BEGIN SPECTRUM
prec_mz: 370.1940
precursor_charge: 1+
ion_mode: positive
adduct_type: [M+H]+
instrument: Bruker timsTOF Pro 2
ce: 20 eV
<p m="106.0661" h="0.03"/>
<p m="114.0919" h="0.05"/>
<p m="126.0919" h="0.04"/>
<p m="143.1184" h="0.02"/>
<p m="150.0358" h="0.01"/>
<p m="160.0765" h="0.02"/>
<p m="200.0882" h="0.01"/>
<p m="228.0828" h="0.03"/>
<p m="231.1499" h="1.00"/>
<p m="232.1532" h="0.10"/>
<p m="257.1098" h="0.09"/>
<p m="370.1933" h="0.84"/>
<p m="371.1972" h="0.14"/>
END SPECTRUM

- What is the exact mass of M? 369.1853
- Determine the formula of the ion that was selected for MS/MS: C21H25FN3O2+
- Which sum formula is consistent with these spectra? C21H24FN3O2
- Any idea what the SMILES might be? O=C(Nc1ccc(F)cc1)C(NCCC(=O)N1CCCC1)c1ccccc1
